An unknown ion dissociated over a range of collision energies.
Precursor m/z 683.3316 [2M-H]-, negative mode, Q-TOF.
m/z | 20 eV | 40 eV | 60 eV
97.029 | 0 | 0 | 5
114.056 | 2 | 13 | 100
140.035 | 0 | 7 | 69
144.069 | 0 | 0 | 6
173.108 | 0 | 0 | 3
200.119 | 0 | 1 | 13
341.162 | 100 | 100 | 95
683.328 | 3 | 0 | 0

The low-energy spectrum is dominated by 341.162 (C18H21N4O3-), the high-energy spectrum by 114.056 (C5H8NO2-).
What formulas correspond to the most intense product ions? 341.162 C18H21N4O3-; 200.119 C12H14N3-; 140.035 C6H6NO3-; 114.056 C5H8NO2-
Candidate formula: C18H22N4O3
Q: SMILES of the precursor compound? CCc1c(NC(=O)NC2CC(C(=O)O)C2)cnn1-c1ccccc1C
